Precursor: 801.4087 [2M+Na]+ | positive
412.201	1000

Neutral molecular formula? C24H27N3O2. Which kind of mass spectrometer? Bruker timsTOF Pro 2. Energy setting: 40 eV. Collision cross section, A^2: 286.4.
